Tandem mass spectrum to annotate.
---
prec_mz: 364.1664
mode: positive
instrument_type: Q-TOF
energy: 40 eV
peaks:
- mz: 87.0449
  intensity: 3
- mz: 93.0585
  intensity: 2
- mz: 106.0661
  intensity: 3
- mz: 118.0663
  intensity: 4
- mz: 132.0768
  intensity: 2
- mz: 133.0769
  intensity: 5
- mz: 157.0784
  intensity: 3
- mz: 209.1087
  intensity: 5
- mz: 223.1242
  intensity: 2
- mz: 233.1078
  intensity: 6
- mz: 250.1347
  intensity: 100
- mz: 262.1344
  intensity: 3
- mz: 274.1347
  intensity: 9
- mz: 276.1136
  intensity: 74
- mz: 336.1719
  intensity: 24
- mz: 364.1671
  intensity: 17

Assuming [M+H]+, subtracting the adduct gives 364.1664 - 1.0073 = 363.1591 Da for the neutral.
Formula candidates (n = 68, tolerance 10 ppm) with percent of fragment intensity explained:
C14H27ClN5O2P +0.1 ppm, 98%
C13H23ClFN7O2 +1.5 ppm, 100%
C21H21N3O3 +2.3 ppm, 100%
C13H25N5O5S +4.1 ppm, 99%
C15H22N7O2P +5.1 ppm, 100%
Fragment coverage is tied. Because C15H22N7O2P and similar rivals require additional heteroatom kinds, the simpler C21H21N3O3 is chosen (+2.3 ppm; RDBE 13).
So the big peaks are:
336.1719 C20H22N3O2+, loss of carbon monoxide (CO)
276.1136 C17H14N3O+, loss of C4H8O2
274.1347 C18H16N3+, loss of C3H6O3
250.1347 C16H16N3+, loss of C5H6O3
233.1078 C16H13N2+, loss of C5H9NO3
Which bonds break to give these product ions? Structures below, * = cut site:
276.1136 *C(=O)Nc1cc(-c2ccc(C)cc2)nn1-c1ccccc1
250.1347 *Nc1cc(-c2ccc(C)cc2)nn1-c1ccccc1
233.1078 *c1cc(-c2ccc(C)cc2)nn1-c1ccccc1
The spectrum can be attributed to N-[3-(4-methylphenyl)-1-phenyl-1H-pyrazol-5-yl]-1,4-dioxane-2-carboxamide, C21H21N3O3, Cc1ccc(-c2cc(NC(=O)C3COCCO3)n(-c3ccccc3)n2)cc1.
WARNING: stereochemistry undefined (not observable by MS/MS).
